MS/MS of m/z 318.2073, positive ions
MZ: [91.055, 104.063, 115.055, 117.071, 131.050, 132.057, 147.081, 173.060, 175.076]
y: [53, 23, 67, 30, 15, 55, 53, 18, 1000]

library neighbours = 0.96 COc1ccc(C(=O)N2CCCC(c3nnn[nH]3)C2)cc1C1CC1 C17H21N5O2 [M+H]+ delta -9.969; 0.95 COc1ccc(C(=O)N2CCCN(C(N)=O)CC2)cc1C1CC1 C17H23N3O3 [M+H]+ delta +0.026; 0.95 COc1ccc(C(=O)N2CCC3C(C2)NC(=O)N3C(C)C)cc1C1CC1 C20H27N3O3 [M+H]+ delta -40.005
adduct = [M+H]+
candidate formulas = C19H27NO3 (+2.9 ppm), C17H29F2NS (+3.6 ppm), C16H31NO3S (-7.7 ppm); 12 CHNOPSFCl formulas within 10 ppm
formula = C19H27NO3
fragments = 175.076 C11H11O2+; 147.081 C10H11O+; 132.057 C9H8O+; 115.055 C9H7+; 91.055 C7H7+
smiles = CCCC1(CO)CCN(C(=O)c2ccc(OC)c(C3CC3)c2)C1
instrument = Bruker timsTOF Pro 2
collision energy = 40 eV
ccs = 183.1
